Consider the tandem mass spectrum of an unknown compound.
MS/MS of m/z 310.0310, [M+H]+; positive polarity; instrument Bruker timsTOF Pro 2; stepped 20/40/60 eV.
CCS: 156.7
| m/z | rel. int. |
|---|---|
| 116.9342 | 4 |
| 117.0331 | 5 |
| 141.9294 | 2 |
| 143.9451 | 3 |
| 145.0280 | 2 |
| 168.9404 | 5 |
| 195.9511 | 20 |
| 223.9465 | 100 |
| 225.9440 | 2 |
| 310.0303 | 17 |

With [M+H]+ as the ion type, we get M = 310.0310 - 1.0073 = 309.0237.
Elemental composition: C11H12BrN5O, +3.9 ppm, RDBE 8.
Fragments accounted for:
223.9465 C7H3BrN3O+, loss of C4H10N2
195.9511 C6H3BrN3+, loss of C5H10N2O
Hence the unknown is O=C(c1cnn2cc(Br)cnc12)N1CCNCC1, corresponding to C11H12BrN5O.
